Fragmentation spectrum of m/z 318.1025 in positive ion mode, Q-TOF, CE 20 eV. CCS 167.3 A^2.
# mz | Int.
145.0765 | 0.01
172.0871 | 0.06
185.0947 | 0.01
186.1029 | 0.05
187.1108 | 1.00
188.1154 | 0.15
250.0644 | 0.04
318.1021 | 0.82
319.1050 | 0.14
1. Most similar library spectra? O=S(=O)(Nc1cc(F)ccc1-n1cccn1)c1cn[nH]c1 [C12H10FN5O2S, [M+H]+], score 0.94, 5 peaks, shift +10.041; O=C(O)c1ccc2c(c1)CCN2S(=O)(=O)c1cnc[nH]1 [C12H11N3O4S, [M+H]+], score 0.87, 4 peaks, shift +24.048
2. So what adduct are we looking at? [M+H]+
3. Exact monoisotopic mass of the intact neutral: 317.0946
4. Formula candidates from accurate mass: C9H18F2N3O5P (0.0 ppm), C14H15N5O2S (+1.8 ppm), C10H15N5O7 (-6.1 ppm); 56 CHNOPSFCl formulas within 10 ppm
5. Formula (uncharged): C14H15N5O2S
6. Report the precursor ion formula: C14H16N5O2S+
7. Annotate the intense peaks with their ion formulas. 250.0644 C11H12N3O2S+, 186.1029 C11H12N3+, 172.0871 C10H10N3+
8. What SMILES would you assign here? Cc1cc(C)n(-c2ccccc2NS(=O)(=O)c2cn[nH]c2)n1
